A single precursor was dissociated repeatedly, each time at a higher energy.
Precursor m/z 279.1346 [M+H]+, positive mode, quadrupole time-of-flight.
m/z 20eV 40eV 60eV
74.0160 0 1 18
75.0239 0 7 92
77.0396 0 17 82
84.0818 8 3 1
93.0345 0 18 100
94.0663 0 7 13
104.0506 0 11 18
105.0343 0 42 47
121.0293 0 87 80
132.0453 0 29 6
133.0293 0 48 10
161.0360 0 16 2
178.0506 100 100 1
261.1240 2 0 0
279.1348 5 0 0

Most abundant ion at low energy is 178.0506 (C9H8NO3+); at high energy it is 93.0345 (C6H5O+).
Fragments	178.0506 C9H8NO3+; 161.0360 C8H5N2O2+; 133.0293 C8H5O2+; 132.0453 C8H6NO+; 121.0293 C7H5O2+; 105.0343 C7H5O+; 104.0506 C7H6N+; 94.0663 C6H8N+
Formula	C14H18N2O4
Smiles	CN(C(=O)c1cccc(OCC(N)=O)c1)C1(CO)CC1
